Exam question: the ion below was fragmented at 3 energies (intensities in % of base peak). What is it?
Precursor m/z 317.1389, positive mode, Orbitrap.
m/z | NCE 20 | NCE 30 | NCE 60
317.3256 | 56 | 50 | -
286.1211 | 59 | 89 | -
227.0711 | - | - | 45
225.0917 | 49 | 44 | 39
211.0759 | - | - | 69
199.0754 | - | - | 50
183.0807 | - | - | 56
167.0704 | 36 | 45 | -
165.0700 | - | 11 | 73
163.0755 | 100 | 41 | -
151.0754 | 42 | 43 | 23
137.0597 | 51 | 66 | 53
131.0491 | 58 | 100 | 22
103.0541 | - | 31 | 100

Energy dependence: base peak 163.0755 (C10H11O2+) at low CE -> 103.0541 (C8H7+) at high CE.
adduct	[M+H]+
fragments	286.1211 C17H18O4+; 225.0917 C15H13O2+; 167.0704 C9H11O3+; 163.0755 C10H11O2+; 151.0754 C9H11O2+; 137.0597 C8H9O2+; 131.0491 C9H7O+; 103.0541 C8H7+
formula	C18H20O5
class	Stilbenes
name	Combretastatin A4
smiles	COc1ccc(C=Cc2cc(OC)c(OC)c(OC)c2)cc1O
